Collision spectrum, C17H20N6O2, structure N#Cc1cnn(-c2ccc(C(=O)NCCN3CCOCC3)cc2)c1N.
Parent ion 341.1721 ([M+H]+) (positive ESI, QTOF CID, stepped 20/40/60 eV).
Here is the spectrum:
- below 5%: 88.076 [C4H10NO+] 90.034 [C6H4N+] 114.092 [C6H12NO+] 117.045 128.050 [C9H6N+] 141.045 [C9H5N2+] 155.059 [C10H7N2+] 182.059
- 5-30%: 118.053 129.045 183.067 [C10H7N4+]
- above 30% of base peak: 156.056 [C9H6N3+] 211.062 [C11H7N4O+] 254.104 [C13H12N5O+] 341.173 [C17H21N6O2+]
Ion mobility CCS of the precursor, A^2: 192.7
